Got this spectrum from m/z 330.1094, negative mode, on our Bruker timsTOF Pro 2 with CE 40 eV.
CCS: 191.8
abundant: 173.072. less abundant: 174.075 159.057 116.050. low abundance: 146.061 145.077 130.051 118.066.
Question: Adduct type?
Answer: [M-H]-
Question: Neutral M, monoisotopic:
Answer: 331.1168
Question: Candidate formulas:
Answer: C16H17N3O5 (-0.4 ppm), C19H16F3NO (-5.2 ppm), C14H22NO6P (-5.4 ppm), C13H27Cl2NO2S (+8.2 ppm); 57 CHNOPSFCl formulas within 10 ppm
Question: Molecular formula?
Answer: C16H17N3O5
Question: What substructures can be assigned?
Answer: carboxylic acid, amide, benzene ring, morpholine, pyrimidine
Question: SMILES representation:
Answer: Cc1cccc2c(=O)n(CC(=O)N3CCOCC3C(=O)O)cnc12
